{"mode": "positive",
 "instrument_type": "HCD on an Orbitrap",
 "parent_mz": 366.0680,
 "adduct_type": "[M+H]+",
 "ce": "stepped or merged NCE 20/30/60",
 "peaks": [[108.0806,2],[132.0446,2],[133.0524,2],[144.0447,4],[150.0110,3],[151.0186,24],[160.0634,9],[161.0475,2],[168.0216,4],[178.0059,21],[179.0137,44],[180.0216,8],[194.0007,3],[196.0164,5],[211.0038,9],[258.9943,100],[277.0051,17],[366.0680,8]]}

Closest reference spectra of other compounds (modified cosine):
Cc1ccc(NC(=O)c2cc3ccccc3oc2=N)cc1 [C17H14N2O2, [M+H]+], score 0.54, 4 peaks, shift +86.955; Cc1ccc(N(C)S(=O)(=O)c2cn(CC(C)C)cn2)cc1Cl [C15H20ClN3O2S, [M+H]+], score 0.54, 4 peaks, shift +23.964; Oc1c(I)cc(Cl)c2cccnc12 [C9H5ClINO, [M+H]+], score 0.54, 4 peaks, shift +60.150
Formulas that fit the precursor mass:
C16H16ClN3O3S (+1.7 ppm), C14H15N5O3S2 (-2.5 ppm), C22H11N3OS (-4.3 ppm); 67 CHNOPSFCl formulas within 5 ppm
What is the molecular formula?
C16H16ClN3O3S
Can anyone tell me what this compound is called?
BIDD:GT0410
Structure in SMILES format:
Cc1ccccc1N1C(=O)c2cc(S(N)(=O)=O)c(Cl)cc2NC1C
